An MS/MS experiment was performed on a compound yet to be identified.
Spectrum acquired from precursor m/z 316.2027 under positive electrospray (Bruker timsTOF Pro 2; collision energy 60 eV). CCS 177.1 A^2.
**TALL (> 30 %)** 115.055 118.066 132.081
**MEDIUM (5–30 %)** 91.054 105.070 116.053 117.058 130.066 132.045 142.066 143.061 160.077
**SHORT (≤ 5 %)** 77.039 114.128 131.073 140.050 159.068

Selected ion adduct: [M+H]+. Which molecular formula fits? C18H25N3O2. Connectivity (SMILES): c1ccc2c(c1)C(CNC(=O)NCC1(CCC)CC1)CC(=O)N2. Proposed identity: 1-[(2-oxo-1,2,3,4-tetrahydroquinolin-4-yl)methyl]-3-[(1-propylcyclopropyl)methyl]urea.
